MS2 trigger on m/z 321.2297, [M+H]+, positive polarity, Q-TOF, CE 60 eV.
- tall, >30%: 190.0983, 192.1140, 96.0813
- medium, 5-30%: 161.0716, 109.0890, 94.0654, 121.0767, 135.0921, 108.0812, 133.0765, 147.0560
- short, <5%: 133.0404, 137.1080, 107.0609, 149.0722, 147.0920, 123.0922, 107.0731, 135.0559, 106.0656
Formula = C17H28N4O2
Smiles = CC1CC(CNC(=O)c2c[nH]c(C3CCN(C)CC3)n2)C(C)O1
Name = N-[(2,5-dimethyloxolan-3-yl)methyl]-2-(1-methylpiperidin-4-yl)-1H-imidazole-4-carboxamide
